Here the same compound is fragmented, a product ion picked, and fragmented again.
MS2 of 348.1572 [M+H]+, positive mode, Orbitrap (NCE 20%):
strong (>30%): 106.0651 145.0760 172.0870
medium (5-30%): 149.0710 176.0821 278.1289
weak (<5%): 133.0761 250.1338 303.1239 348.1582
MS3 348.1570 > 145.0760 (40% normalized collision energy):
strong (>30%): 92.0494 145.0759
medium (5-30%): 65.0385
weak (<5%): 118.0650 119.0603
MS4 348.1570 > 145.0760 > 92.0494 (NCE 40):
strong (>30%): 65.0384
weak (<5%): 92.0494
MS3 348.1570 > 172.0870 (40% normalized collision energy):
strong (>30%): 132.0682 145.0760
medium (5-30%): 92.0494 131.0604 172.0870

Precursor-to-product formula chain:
C18H18N7O+ -(C9H9N5O)-> C9H9N2+ -(C3H3N)-> C6H6N+
C18H18N7O+ -(C8H8N4O)-> C10H10N3+
What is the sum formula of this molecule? C18H17N7O. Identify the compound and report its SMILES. O=C(NCCc1nc2ccccc2[nH]1)C(c1ccccc1)n1cnnn1.
